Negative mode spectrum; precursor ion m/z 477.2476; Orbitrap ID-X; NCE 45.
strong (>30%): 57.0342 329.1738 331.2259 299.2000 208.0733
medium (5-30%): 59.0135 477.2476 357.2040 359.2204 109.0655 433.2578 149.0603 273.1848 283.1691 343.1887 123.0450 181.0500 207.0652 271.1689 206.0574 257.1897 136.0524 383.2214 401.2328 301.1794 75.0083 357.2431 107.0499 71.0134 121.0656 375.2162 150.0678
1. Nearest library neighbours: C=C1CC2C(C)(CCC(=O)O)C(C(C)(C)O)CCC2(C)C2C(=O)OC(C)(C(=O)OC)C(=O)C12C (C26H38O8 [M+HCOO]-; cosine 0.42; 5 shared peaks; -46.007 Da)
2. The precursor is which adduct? [M-H]-
3. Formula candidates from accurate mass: C28H32F2N4O (+1.0 ppm), C20H31FN10O3 (-3.3 ppm), C26H38O8 (-3.7 ppm); 85 CHNOPSFCl formulas within 5 ppm
4. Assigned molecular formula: C26H38O8
5. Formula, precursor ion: C26H37O8-
6. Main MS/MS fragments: 331.2259 C21H31O3-; 329.1738 C20H25O4-; 299.2000 C20H27O2-; 208.0733 C11H12O4-; 57.0342 C3H5O-
7. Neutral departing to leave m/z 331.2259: C5H6O5
8. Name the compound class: Fatty Acyls / Eicosanoids
9. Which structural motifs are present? carboxylic acid, ester, ketone, alcohol, methoxy
10. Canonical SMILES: C=C1CC2C(C)(CCC(=O)O)C(C(C)(C)O)CCC2(C)C2(C(=O)OC)C(=O)C(C)(O)C(=O)C12C
